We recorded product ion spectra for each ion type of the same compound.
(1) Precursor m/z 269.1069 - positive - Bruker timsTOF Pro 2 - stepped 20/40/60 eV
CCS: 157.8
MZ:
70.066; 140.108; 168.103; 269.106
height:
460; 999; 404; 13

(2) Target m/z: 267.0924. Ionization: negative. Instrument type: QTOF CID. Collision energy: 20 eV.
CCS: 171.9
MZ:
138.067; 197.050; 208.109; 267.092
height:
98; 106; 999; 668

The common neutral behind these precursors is 268.0996 from 269.1069 as [M+H]+, 268.0997 from 267.0924 as [M-H]-.
Question: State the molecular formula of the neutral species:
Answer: C11H16N4O2S
Question: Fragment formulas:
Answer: from the [M+H]+ precursor, 168.103 C9H14NO2+, 140.108 C8H14NO+, 70.066 C4H8N+
Question: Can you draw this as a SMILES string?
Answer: CC(C)C(=O)N1CCCC1C(=O)Nc1nncs1
